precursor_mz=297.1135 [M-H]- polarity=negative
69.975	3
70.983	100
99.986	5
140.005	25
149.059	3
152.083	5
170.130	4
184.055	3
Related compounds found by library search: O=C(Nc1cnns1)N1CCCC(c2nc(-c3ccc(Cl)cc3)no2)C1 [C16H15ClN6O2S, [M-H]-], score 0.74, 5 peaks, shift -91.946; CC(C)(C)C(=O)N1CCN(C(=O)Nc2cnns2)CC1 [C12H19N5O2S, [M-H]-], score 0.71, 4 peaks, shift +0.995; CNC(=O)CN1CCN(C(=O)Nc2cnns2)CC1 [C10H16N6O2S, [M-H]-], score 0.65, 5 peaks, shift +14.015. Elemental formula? C11H18N6O2S. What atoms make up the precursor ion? C11H17N6O2S-. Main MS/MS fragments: 170.130 C8H16N3O-; 152.083 C7H10N3O-. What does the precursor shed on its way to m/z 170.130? C3HN3OS. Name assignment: 4-(1-carbamoyl-1-methylethyl)-N-(1,2,3-thiadiazol-5-yl)piperazine-1-carboxamide. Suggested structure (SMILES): CC(C)(C(N)=O)N1CCN(C(=O)Nc2cnns2)CC1. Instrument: Bruker timsTOF Pro 2. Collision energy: 40 eV. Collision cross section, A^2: 173.2.
